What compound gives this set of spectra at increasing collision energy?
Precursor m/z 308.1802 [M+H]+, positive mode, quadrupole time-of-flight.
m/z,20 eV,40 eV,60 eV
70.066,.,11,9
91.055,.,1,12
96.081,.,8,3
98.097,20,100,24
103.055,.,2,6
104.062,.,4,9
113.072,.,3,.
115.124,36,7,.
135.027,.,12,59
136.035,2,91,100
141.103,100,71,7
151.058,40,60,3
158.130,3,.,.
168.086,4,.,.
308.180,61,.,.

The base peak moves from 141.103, C7H13N2O+, at the lowest energy to 136.035, C8H8S+, at the highest.
Base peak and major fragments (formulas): 151.058 C9H11S+; 141.103 C7H13N2O+; 136.035 C8H8S+; 135.027 C8H7S+; 115.124 C6H15N2+; 98.097 C6H12N+; 91.055 C7H7+; 70.066 C4H8N+
Molecular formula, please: C16H25N3OS
Which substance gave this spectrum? 1-(1-methylpiperidin-4-yl)-3-[(1R)-1-[2-(methylsulfanyl)phenyl]ethyl]urea
Putative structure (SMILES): CSc1ccccc1C(C)NC(=O)NC1CCN(C)CC1
